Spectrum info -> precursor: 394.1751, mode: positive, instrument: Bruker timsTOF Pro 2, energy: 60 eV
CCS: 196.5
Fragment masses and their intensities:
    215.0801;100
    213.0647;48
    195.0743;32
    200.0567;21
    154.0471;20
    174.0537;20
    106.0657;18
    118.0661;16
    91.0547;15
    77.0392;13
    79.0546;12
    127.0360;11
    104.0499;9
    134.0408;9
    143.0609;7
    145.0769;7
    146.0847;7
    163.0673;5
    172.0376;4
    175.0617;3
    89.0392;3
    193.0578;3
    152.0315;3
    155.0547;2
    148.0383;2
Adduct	[M+H]+
Diagnostic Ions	91.0547 = benzyl/tropylium
Formula	C20H22F3N3O2
Rdbe	10
Smiles	CCOCc1cccc(NC(=O)C2CCc3nc(C)nc(C(F)(F)F)c3C2)c1
